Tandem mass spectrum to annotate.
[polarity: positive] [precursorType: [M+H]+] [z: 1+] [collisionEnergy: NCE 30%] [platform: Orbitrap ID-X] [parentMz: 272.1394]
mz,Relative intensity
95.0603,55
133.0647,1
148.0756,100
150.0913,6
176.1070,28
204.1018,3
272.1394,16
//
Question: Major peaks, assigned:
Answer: 176.1070 C11H14NO+, 148.0756 C9H10NO+, 95.0603 C5H7N2+
Question: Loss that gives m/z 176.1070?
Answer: C4H4N2O
Question: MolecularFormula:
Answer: C15H17N3O2
Question: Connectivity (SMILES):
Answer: CC(C(=O)N1CCc2ccc(O)cc2C1)n1cccn1
